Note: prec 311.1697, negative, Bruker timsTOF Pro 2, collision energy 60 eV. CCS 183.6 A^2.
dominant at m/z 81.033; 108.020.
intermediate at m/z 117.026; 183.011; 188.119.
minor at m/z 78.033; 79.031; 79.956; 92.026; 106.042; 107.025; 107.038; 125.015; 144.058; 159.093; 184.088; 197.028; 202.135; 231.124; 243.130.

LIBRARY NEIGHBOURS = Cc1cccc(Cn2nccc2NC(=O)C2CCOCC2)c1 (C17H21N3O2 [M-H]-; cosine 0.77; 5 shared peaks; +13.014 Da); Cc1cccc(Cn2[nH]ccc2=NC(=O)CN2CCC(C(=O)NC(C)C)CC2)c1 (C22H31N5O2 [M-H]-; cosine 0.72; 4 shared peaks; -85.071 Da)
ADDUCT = [M-H]-
NEUTRAL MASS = 312.1762
FORMULA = C15H22F2N4O
PRECURSOR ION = C15H21F2N4O-
FRAGMENTS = 108.020 C4H2N3O-
GROUPS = urea, pyrazole
SMILES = CC(C)(C)C1=CCN(C(=O)Nc2cnn(CC(F)F)c2)CC1
